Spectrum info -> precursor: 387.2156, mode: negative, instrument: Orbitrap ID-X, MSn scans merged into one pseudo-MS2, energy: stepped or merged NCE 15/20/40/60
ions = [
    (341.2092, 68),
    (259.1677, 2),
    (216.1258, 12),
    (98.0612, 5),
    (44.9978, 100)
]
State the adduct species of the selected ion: [M+HCOO]-
Formula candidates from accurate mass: C15H27FN6O2 (-1.6 ppm), C18H26N6O (+1.7 ppm), C17H30F4O2 (-2.3 ppm), C18H34N2S2 (+3.1 ppm), C17H31ClN4O (-3.6 ppm); 12 CHNOPSFCl formulas within 5 ppm
Neutral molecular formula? C18H26N6O
Determine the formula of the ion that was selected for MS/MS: C19H27N6O3-
Determine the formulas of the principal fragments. 341.2092 C18H25N6O-, 216.1258 C11H14N5-, 98.0612 C5H8NO-
Compute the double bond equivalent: 9
Which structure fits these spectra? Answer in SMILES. CCCc1cc(N2CCN(C(=O)C3CCC3)CC2)nc2nnc(C)n12
What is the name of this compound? 1-CYCLOBUTANECARBONYL-4-{3-METHYL-5-PROPYL-[1,2,4]TRIAZOLO[4,3-A]PYRIMIDIN-7-YL}PIPERAZINE
